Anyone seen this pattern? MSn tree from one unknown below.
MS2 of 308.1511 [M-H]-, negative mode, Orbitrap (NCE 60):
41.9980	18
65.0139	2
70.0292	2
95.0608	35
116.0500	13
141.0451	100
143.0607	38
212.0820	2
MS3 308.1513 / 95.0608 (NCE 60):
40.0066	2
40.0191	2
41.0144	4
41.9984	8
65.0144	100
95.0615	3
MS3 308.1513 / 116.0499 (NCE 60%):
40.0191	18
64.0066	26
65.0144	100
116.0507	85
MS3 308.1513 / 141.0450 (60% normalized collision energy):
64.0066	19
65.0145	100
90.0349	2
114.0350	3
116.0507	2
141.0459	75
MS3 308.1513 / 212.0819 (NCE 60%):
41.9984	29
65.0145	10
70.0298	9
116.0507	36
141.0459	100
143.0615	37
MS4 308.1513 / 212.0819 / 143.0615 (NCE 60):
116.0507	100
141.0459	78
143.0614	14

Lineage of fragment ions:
C17H18N5O-, minus C12H11N3O gives C5H7N2-
C17H18N5O-, minus C9H12N4O gives C8H6N-
C17H18N5O-, minus C8H13N3O gives C9H5N2-
C17H18N5O-, minus C5H8N2 gives C12H10N3O-, minus C3H3NO gives C9H7N2-
{"formula": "C17H19N5O", "smiles": "Cc1cc(C)n(CCC(=O)NN=Cc2c[nH]c3ccccc23)n1"}
